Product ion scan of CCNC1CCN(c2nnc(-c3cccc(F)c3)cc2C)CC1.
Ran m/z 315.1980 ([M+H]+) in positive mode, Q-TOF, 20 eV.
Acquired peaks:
216.094 Th, 11 C12H11FN3+ / 270.141 Th, 100 C16H17FN3+ / 315.199 Th, 99 C18H24FN4+
CCS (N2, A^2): 177.9
